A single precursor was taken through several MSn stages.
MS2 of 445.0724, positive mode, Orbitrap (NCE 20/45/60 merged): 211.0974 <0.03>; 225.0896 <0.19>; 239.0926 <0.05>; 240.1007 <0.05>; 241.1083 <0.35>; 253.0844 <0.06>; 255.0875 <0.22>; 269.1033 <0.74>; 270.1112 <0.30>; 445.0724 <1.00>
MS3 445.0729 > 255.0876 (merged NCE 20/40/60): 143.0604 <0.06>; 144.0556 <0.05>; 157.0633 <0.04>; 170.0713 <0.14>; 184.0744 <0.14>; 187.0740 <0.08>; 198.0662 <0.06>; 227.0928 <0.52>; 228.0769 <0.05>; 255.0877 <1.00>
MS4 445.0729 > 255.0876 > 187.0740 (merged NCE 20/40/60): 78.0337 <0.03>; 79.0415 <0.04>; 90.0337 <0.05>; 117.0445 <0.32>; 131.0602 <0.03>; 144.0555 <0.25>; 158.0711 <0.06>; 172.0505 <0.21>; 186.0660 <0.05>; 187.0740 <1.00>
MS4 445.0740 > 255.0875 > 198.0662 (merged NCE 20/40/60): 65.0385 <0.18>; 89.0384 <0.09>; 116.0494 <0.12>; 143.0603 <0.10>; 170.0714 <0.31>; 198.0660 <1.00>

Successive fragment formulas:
C20H18ClN4O4S+ -(C7H7ClO2S)-> C13H11N4O2+
1. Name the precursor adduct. [M+H]+
2. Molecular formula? C20H17ClN4O4S
3. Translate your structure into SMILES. COc1ccc2nc(-c3ccc(OC)c(NS(=O)(=O)c4ccccc4Cl)c3)cn2n1
